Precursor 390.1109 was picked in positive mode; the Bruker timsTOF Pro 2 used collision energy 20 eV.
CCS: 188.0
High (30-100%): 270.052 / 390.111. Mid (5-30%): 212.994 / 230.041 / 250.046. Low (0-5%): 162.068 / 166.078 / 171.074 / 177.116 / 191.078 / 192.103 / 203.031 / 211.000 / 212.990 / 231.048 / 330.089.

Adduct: [M+H]+. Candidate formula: C16H18F3N3O3S. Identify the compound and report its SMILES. CC1CN(S(=O)(=O)c2cn(C)nc2C(F)(F)F)C(c2ccccc2)CO1.
